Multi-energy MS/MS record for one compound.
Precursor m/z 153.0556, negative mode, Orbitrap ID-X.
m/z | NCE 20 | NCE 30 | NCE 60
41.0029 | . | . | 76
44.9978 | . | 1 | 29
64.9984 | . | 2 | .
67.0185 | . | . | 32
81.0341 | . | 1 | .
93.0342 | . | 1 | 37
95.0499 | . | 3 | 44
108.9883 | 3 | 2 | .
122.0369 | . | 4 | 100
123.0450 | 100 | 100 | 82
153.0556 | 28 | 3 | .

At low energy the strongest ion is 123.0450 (C7H7O2-), but at high energy 122.0369 (C7H6O2-) outgrows it.
What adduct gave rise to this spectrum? [M-H]-
Top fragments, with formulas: 123.0450 C7H7O2-, 122.0369 C7H6O2-, 95.0499 C6H7O-, 93.0342 C6H5O-
Top-ranked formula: C8H10O3
Proposed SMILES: OCCc1ccc(O)c(O)c1
Chemical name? Hydroxytyrosol
From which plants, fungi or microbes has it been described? Olea europaea, Rehmannia glutinosa, Ligustrum vulgare, Jasminum grandiflorum, among others
